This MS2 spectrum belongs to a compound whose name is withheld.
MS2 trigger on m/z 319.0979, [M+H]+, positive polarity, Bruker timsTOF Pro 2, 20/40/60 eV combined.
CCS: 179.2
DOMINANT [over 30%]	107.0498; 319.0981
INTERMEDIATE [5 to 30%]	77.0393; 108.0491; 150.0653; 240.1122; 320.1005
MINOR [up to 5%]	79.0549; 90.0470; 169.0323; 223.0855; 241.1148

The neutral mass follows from [M+H]+ as 319.0979 - 1.0073 = 318.0906 Da.
Searched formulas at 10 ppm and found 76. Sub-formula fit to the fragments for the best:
C10H15FN6O3S -1.3 ppm, 91%
C13H14N6O2S +2.3 ppm, 90%
C9H19FN2O7S +2.9 ppm, 90%
C12H19ClN4O2S -3.5 ppm, 91%
C11H16FN4O4P +4.1 ppm, 91%
Rather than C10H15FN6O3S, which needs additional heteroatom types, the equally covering C13H14N6O2S is selected (+2.3 ppm, RDBE 10).
My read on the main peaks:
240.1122 C12H12N6+, loss of CH3O2S
77.0393 C6H5+, loss of C7H10N6O2S; phenyl
The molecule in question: N6-[(4-methanesulfonylphenyl)methyl]-7H-purine-2,6-diamine (C13H14N6O2S), SMILES CS(=O)(=O)c1ccc(CNc2nc(N)nc3nc[nH]c23)cc1.
